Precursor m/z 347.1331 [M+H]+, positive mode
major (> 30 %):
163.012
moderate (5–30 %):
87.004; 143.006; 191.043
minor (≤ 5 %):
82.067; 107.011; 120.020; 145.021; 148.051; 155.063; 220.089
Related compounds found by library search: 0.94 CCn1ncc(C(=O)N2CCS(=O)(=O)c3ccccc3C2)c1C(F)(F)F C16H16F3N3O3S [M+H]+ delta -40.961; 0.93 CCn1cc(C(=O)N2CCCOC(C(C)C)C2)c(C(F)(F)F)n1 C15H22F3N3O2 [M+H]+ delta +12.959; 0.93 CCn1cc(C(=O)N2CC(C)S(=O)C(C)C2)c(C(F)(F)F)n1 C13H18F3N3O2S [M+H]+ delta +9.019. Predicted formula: C14H17F3N4O3. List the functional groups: amide, lactam, piperidine, morpholine, pyrazole, trifluoromethyl. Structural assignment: c1c(C(=O)N2CCC3OCC(=O)NC3C2)c(C(F)(F)F)nn1CC. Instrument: Bruker timsTOF Pro 2. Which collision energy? 60 eV. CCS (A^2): 172.4.
